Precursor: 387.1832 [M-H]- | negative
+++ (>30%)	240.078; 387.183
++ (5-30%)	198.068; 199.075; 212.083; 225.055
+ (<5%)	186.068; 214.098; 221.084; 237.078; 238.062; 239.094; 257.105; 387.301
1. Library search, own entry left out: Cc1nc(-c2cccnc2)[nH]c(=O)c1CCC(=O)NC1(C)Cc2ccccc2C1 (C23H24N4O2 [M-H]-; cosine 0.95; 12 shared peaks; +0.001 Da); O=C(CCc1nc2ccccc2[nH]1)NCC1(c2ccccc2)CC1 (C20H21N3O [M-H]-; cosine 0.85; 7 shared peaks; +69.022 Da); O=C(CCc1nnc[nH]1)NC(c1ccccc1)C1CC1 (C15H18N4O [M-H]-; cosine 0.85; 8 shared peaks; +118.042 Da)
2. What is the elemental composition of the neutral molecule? C23H24N4O2
3. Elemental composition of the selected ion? C23H23N4O2-
4. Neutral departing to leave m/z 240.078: C10H13N
5. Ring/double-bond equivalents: 14
6. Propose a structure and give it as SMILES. Cc1nc(-c2ccncc2)[nH]c(=O)c1CCC(=O)NC1Cc2ccccc2C1C
7. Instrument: Bruker timsTOF Pro 2
8. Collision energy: 20/40/60 eV combined
9. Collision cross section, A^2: 199.5
